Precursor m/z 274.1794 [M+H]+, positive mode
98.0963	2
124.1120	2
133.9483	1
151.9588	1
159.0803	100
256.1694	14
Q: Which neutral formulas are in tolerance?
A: C7H21F2N7O2 (-1.3 ppm), C17H23NO2 (-2.8 ppm), C10H20FN7O (+2.9 ppm); 5 CHNOPSFCl formulas within 5 ppm
Q: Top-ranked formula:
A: C17H23NO2
Q: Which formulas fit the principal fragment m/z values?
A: 256.1694 C17H22NO+; 159.0803 C11H11O+
Q: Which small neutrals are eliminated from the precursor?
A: H2O (water) to 256.1694
Q: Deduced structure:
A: C1CCc2ccc(C(=O)N3CCCC(C)(O)C3)cc2C1
Q: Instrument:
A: Orbitrap ID-X
Q: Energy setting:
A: NCE 30%
